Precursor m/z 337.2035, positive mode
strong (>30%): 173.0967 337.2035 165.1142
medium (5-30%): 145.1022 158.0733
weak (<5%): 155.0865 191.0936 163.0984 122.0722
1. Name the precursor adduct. [M+H]+
2. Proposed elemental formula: C20H24N4O
3. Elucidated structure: Cc1ccc(C2CC2C(=O)N2CCN(c3cnccn3)CC2)cc1C
4. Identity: 2-{4-[2-(3,4-dimethylphenyl)cyclopropanecarbonyl]piperazin-1-yl}pyrazine
5. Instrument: Bruker timsTOF Pro 2
6. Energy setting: 20 eV
7. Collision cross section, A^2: 181.0
